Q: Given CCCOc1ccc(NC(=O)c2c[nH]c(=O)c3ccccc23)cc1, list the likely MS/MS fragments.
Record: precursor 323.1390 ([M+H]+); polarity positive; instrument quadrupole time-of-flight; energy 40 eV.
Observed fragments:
minor [≤ 5 %]: 92.0501 / 108.0455 / 109.0526 / 128.0501
intermediate [5–30 %]: 89.0389 / 93.0341 / 144.0449 / 146.0604 / 152.1077
dominant [> 30 %]: 110.0608 / 172.0399
CCS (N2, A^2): 184.0
